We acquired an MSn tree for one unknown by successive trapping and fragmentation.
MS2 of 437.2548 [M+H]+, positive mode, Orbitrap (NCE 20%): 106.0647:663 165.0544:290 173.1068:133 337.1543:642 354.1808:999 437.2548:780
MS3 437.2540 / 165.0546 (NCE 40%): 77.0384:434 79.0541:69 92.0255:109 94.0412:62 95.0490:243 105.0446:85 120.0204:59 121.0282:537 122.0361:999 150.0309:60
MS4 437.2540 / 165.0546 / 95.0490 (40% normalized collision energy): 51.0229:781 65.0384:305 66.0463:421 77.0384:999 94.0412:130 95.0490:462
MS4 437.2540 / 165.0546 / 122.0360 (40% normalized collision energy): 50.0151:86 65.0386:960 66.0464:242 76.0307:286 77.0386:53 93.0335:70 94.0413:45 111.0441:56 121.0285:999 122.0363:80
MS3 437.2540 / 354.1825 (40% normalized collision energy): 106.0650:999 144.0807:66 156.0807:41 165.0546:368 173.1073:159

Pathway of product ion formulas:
C25H33N4O3+, minus C16H24N4 gives C9H9O3+, minus C3H2O2 gives C6H7O+
C25H33N4O3+, minus C16H24N4 gives C9H9O3+, minus C2H3O gives C7H6O2+
FORMULA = C25H32N4O3
SMILES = COc1cccc(C(=O)N2CCC3(C2)NCc2ccccc2N=C3NC(C)(C)C)c1OC
